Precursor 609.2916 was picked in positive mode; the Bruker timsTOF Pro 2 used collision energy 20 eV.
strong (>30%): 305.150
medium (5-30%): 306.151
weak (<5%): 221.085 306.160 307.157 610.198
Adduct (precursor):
[2M+H]+
Exact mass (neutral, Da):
304.1423
Formula:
C16H20N2O4
Annotated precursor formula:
C32H41N4O8+
